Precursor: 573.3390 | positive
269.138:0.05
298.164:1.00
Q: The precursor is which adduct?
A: [2M+Na]+
Q: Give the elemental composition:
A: C14H21N5O
Q: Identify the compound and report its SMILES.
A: N1CCn2nc(NC(=O)C3NCC34CCCC4)cc2C1
Q: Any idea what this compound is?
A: N-{4H,5H,6H,7H-pyrazolo[1,5-a]pyrazin-2-yl}-2-azaspiro[3.4]octane-1-carboxamide
Q: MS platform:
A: Bruker timsTOF Pro 2
Q: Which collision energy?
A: 40 eV
Q: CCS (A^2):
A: 241.9
